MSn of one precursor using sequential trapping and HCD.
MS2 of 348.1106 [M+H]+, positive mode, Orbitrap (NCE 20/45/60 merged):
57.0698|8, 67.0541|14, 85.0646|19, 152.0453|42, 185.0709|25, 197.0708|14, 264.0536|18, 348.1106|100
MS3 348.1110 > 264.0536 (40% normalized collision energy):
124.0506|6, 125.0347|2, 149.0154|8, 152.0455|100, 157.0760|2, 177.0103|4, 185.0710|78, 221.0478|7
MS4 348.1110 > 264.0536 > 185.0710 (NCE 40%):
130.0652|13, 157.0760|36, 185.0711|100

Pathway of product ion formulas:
C17H19ClN3O3+ -(C5H8O)-> C12H11ClN3O2+ -(CH2ClNO)-> C11H9N2O+
Q: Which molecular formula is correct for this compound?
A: C17H18ClN3O3
Q: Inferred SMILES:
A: O=C1NC2=C(C(=O)N(CC3CCCO3)C2)C(c2ccccc2Cl)N1
